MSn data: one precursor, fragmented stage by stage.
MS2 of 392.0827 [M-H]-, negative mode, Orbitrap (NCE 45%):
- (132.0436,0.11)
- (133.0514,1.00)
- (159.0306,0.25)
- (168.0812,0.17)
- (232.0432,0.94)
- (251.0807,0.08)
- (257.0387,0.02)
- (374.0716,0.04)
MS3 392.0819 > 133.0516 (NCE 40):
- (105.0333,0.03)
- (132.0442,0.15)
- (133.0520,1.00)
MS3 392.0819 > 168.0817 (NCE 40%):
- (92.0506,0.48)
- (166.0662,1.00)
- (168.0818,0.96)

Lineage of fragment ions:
C19H14N5O3S- -(C13H9NO3S)-> C6H5N4-
- Chemical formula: C19H15N5O3S
- Give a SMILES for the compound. O=C(Nc1nc2ccncc2[nH]1)c1ccc(NS(=O)(=O)c2ccccc2)cc1
